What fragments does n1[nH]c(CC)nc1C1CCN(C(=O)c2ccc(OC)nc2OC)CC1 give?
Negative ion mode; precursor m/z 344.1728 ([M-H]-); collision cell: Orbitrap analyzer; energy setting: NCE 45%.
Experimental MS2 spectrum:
41.9980:31
81.0213:4
83.0132:6
109.0162:18
122.0241:7
123.0318:27
124.0396:20
125.0109:4
137.0110:18
150.0188:6
150.1027:31
162.1027:11
165.0296:9
167.0452:24
179.0451:4
179.1291:4
191.0451:13
312.1456:5
328.1401:7
344.1715:100
